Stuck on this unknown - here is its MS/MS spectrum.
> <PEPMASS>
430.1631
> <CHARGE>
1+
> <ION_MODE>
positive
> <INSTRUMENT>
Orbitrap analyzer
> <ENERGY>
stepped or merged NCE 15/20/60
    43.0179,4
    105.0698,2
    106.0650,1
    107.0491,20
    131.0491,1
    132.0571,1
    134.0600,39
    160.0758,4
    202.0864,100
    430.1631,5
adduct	[M+H]+
formula	C22H19N7O3
smiles	c1ccnc(-c2noc(-c3nnn(Cc4nc(-c5ccccc5OC)oc4C)c3C)n2)c1
